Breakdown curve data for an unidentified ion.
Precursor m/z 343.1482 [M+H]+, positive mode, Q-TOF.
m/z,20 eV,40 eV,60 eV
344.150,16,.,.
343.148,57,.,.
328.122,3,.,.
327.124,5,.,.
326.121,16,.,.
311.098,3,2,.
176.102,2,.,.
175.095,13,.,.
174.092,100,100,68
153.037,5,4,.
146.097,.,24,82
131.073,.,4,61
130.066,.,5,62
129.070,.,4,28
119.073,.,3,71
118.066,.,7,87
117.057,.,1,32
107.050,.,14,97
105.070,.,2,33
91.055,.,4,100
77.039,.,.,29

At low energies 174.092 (C11H12NO+) dominates the spectrum; 91.055 (C7H7+) does so at high energies.
FRAGMENTS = 326.121 C19H20NO2S+, 174.092 C11H12NO+, 146.097 C10H12N+, 131.073 C9H9N+, 130.066 C9H8N+, 129.070 C10H9+, 119.073 C8H9N+, 118.066 C8H8N+
FORMULA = C19H22N2O2S
SMILES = CS(=O)c1ccc(CNCc2cccc(N3CCCC3=O)c2)cc1
NAME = 1-[3-({[(4-methanesulfinylphenyl)methyl]amino}methyl)phenyl]pyrrolidin-2-one
